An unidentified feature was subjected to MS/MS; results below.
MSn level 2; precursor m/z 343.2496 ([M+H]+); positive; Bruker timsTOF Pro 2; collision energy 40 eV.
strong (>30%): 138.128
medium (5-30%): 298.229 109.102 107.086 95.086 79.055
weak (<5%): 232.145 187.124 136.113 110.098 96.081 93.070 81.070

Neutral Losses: CH3NO (formamide (or NH3 + CO)) to 298.229
Formula: C20H30N4O
Rdbe: 8
Groups: amide; tertiary amine; aniline nitrogen; benzene ring; piperidine
Smiles: CN1CCC(Nc2ccc3c(c2)CN(CC(N)=O)CC3)C2CCCC21
Name: 2-[7-({1-methyl-octahydro-1H-cyclopenta[b]pyridin-4-yl}amino)-1,2,3,4-tetrahydroisoquinolin-2-yl]acetamide
